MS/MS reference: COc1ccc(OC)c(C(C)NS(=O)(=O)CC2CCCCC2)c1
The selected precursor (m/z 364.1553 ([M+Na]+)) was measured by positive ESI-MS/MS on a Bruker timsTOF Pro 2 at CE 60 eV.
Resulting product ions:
77.0375[11]
79.0540[15]
90.0451[3]
91.0523[2]
103.0538[18]
105.0703[33]
107.0478[4]
120.0567[10]
135.0442[73]
135.0812[10]
150.0685[100]
165.0922[8]
